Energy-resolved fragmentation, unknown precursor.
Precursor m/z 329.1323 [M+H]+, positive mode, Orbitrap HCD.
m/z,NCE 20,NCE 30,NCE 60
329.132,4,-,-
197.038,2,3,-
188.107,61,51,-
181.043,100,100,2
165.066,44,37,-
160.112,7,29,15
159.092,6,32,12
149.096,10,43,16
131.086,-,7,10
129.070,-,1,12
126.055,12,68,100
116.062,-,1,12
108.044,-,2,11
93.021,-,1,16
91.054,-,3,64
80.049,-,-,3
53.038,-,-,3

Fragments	181.043 C8H9N2OS+; 149.096 C10H13O+; 131.086 C10H11+; 129.070 C10H9+; 116.062 C9H8+; 108.044 C6H6NO+; 93.021 C5H3NO+; 91.054 C7H7+
Formula	C18H20N2O2S
Class	Benzenoids / Tetralins
Name	Liranaftate
Smiles	COc1cccc(N(C)C(=S)Oc2ccc3c(c2)CCCC3)n1
